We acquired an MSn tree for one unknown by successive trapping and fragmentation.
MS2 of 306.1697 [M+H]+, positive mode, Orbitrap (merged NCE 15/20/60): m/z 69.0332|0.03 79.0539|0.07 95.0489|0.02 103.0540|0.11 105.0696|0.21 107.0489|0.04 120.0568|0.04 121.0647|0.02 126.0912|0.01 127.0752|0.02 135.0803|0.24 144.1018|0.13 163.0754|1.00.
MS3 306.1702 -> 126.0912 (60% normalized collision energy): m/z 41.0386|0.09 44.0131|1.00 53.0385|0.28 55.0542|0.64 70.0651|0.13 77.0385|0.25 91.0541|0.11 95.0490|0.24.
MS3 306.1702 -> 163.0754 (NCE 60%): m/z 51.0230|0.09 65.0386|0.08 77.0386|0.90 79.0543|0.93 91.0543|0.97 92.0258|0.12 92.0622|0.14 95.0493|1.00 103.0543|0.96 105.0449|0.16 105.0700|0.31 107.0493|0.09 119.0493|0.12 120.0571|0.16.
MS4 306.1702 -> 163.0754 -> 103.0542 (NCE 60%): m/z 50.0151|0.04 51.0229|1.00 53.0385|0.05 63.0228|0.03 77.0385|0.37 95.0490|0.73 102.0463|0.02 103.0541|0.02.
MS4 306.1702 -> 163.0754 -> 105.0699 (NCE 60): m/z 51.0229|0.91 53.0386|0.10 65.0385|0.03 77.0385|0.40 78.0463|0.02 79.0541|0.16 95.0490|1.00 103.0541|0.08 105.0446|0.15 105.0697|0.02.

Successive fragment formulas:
C17H24NO4+ -(C10H12O3)-> C7H12NO+
C17H24NO4+ -(C7H13NO2)-> C10H11O2+ -(C2H4O2)-> C8H7+
C17H24NO4+ -(C7H13NO2)-> C10H11O2+ -(C2H2O2)-> C8H9+
Formula: C17H23NO4
Structure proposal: CCC1OCCC1C(=O)NC1CCOc2ccc(OC)cc21
